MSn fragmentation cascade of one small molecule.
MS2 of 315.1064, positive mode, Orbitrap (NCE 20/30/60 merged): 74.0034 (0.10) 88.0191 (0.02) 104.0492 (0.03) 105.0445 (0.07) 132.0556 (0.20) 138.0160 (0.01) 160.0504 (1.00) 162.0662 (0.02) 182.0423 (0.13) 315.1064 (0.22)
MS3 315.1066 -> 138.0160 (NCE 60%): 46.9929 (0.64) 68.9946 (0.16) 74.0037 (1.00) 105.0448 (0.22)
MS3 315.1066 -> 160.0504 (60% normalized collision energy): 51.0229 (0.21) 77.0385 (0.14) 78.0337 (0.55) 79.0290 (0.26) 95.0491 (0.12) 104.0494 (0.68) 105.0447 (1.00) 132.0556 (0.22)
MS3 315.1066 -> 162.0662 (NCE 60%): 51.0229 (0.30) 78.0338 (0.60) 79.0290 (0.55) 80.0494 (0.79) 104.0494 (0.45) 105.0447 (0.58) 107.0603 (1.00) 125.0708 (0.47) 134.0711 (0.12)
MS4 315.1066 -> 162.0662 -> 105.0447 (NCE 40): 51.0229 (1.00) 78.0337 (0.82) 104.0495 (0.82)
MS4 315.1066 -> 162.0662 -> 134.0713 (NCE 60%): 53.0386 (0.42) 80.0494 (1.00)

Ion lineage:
C13H14F3N4O2+ -(C9H11N3O)-> C4H3F3NO+
C13H14F3N4O2+ -(C5H8F3NO)-> C8H6N3O+
C13H14F3N4O2+ -(C5H6F3NO)-> C8H8N3O+ -(C2H3NO)-> C6H5N2+
C13H14F3N4O2+ -(C5H6F3NO)-> C8H8N3O+ -(CO)-> C7H8N3+
Adduct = [M+H]+
Formula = C13H13F3N4O2
Smiles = FC(F)(F)C1CN(C(=O)c2cnn3ccc(N)cc23)CCO1
